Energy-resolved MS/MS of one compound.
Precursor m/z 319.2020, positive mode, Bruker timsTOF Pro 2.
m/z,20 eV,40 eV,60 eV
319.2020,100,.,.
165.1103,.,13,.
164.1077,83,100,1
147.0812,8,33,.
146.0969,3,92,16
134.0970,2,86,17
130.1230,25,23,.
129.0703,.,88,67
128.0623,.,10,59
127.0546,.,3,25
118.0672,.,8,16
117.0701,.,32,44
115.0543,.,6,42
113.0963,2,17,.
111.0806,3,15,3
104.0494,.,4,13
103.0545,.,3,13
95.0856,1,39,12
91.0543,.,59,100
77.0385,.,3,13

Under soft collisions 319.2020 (C18H27N2O3+) leads; under hard collisions 91.0543 (C7H7+) leads.
1. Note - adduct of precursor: [M+H]+
2. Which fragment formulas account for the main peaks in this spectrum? 164.1077 C10H14NO+, 147.0812 C10H11O+, 146.0969 C10H12N+, 134.0970 C9H12N+, 130.1230 C7H16NO+, 129.0703 C10H9+, 128.0623 C10H8+, 127.0546 C10H7+
3. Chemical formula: C18H26N2O3
4. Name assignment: 1-[2-(oxan-2-yl)ethyl]-3-(2-phenyloxolan-3-yl)urea
5. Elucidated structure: O=C(NCCC1CCCCO1)NC1CCOC1c1ccccc1
